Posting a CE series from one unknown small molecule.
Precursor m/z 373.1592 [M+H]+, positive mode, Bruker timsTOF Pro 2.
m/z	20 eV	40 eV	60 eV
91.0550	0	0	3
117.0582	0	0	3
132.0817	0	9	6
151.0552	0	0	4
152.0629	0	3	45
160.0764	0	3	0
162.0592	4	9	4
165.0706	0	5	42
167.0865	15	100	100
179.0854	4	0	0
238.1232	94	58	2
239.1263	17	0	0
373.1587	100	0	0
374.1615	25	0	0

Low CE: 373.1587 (C20H25N2O3S+) most intense. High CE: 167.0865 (C13H11+) most intense.
Dominant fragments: 238.1232 C16H16NO+, 167.0865 C13H11+, 165.0706 C13H9+. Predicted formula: C20H24N2O3S. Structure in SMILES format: O=C(NCCN1CCS(=O)(=O)CC1)C(c1ccccc1)c1ccccc1.
